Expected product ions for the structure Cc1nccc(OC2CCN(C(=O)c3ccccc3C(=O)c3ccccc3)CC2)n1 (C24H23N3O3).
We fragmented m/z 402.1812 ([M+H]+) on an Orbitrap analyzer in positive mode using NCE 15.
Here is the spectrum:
111.0554:5 209.0599:100 292.1337:10
